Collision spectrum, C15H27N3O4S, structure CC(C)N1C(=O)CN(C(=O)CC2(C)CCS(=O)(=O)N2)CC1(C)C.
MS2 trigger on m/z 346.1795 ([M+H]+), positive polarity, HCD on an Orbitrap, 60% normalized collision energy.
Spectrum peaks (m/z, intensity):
mz,intensity,formula
171.149,4,C9H19N2O+
155.081,3,C7H11N2O2+
134.027,24,C4H8NO2S+
129.102,3,C6H13N2O+
127.086,4,C6H11N2O+
126.091,2,C7H12NO+
95.049,3,C6H7O+
84.080,100,C5H10N+
72.080,2,C4H10N+
70.065,8,C4H8N+
67.054,4,C5H7+
60.080,2,C3H10N+
56.049,3,C3H6N+
55.054,4,C4H7+
42.034,4,C2H4N+
